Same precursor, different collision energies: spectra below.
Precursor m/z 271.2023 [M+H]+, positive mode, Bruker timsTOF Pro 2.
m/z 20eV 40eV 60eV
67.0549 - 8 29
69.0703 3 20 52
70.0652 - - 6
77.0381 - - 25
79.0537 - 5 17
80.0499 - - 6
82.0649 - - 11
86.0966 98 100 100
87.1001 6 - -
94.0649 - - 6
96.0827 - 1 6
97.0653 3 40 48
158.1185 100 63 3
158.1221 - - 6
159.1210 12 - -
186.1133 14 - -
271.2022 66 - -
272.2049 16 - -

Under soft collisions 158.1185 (C8H16NO2+) leads; under hard collisions 86.0966 (C5H12N+) leads.
1. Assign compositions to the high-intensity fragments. 186.1133 C9H16NO3+, 158.1185 C8H16NO2+, 97.0653 C6H9O+, 86.0966 C5H12N+, 82.0649 C5H8N+, 79.0537 C6H7+, 77.0381 C6H5+, 69.0703 C5H9+
2. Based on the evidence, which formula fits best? C14H26N2O3
3. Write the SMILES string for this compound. C(=O)(C(N)C(C)CC)N1CCOC2(CCOCC2)C1
